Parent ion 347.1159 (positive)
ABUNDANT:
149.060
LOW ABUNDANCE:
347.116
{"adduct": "[M+H]+", "formula": "C18H19ClN2O3", "precursor_ion": "C18H20ClN2O3+", "smiles": "COc1ccc(C(=O)NCCNC(=O)c2ccccc2Cl)c(C)c1", "name": "2-chloro-N-{2-[(4-methoxy-2-methylphenyl)formamido]ethyl}benzamide", "instrument": "Bruker timsTOF Pro 2", "collision_energy": "20 eV", "ccs": "184.4"}
